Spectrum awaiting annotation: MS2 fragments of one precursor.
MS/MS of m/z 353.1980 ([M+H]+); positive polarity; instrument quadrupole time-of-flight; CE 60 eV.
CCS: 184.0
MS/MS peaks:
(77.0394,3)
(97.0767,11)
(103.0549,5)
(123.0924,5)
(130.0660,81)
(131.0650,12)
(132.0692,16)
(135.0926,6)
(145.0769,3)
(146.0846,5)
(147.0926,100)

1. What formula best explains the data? C20H24N4O2
2. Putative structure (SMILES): COC1CC(c2nc(C)c(C)[nH]2)N(C(=O)Cc2c[nH]c3ccccc23)C1
